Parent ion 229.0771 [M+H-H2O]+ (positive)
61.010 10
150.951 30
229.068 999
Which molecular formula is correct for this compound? C13H11FN2O2. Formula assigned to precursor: C13H10FN2O+. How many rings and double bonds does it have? 9. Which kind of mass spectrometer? Orbitrap ID-X. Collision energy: NCE 20.
